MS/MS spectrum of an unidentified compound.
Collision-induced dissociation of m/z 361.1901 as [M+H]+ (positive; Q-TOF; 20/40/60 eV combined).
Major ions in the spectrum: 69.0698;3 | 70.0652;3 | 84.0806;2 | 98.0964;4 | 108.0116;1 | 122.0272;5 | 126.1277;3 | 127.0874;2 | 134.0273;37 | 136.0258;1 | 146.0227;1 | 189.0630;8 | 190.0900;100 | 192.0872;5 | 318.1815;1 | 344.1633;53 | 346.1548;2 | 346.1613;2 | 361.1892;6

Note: [M+H]+ assumed; M = 361.1901 - 1.0073 = 360.1828 Da.
55 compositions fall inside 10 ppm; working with C15H28N4O4S (-0.8 ppm; RDBE 4).
Breaking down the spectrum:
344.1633 C15H26N3O4S+, loss of ammonia (H3N)
190.0900 C8H16NO2S+, loss of C7H13N3O2
134.0273 C4H8NO2S+, loss of C11H21N3O2
122.0272 C3H8NO2S+, loss of C12H21N3O2
98.0964 C6H12N+, loss of C9H17N3O4S
Q: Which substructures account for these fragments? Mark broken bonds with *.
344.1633 *C(=O)NC1CCN(C(=O)C(CCCC)N2CCCS2(=O)=O)CC1
190.0900 *C(CCCC)N1CCCS1(=O)=O
134.0273 *C(*)N1CCCS1(=O)=O
122.0272 *N1CCCS1(=O)=O
Compound: CCCCC(C(=O)N1CCC(NC(N)=O)CC1)N1CCCS1(=O)=O; Formula: C15H28N4O4S
